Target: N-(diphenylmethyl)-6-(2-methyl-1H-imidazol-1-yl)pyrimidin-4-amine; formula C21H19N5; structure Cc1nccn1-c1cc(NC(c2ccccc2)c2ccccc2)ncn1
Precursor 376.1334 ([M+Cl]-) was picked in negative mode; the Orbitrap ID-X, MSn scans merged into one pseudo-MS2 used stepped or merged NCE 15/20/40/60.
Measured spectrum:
50.0035 <49> C3N-
76.0192 <100>
78.0349 <14>
81.0452 <5> C4H5N2-
93.0220 <8>
94.0296 <49>
108.0456 <70>
159.0668 <4>
340.1567 <46> C21H18N5-
